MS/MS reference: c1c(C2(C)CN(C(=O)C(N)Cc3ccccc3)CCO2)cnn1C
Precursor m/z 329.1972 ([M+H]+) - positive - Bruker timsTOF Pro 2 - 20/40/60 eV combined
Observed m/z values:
<5% at m/z 141.103 136.088 77.039.
5-30% at m/z 247.145 210.125 139.088 137.096 123.092 103.055.
>30% at m/z 329.198 182.130 120.082.
CCS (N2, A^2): 175.7
